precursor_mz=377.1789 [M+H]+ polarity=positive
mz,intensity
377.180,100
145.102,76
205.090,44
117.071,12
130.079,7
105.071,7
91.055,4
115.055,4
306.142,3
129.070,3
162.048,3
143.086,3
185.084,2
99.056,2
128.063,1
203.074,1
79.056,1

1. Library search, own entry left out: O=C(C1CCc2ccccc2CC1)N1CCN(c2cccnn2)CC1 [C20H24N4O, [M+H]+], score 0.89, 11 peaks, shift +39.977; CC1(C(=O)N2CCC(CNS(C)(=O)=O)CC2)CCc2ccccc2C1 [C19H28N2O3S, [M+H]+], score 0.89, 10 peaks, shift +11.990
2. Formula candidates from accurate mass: C19H22F2N4O2 (+1.4 ppm), C14H23ClF2N8 (+3.7 ppm), C18H26F2O6 (+5.0 ppm), C11H27ClF2N8S (-5.2 ppm), C12H25N8O4P (-5.4 ppm); 88 CHNOPSFCl formulas within 10 ppm
3. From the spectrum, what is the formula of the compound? C19H22F2N4O2
4. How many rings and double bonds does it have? 10
5. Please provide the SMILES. O=C(Cc1ccc2c(c1)CCCC2)N1CCn2c(nn(CC(F)F)c2=O)C1
6. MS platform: Bruker timsTOF Pro 2
7. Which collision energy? stepped 20/40/60 eV
8. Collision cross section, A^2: 197.6
